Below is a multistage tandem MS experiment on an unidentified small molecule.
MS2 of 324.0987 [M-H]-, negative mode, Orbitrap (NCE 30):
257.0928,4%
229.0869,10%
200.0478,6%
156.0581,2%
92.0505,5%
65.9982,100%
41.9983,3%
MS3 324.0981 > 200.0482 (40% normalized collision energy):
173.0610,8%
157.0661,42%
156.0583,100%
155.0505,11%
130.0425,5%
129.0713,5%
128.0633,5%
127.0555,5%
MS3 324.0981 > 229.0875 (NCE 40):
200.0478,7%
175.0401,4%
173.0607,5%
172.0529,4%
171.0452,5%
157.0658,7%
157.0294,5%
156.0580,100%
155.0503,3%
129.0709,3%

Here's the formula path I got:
C17H14N3O4- -(C5H6N3O)-> C12H8O3-
Q: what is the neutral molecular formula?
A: C17H15N3O4
Q: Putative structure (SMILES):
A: CCOC(=O)c1ccc(-c2ccc(C=NNC(=O)CC#N)o2)cc1
